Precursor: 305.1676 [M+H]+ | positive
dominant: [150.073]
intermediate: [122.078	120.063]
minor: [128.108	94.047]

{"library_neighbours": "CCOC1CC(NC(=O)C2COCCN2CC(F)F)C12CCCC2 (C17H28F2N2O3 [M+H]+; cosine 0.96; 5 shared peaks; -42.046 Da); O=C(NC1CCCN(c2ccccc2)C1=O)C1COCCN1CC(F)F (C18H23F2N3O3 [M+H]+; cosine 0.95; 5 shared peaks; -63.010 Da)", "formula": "C14H22F2N2O3", "smiles": "O=C(C1COCCN1CC(F)F)N1C2CCC1C(CO)C2", "instrument": "Bruker timsTOF Pro 2", "collision_energy": "40 eV", "ccs": "162.6"}
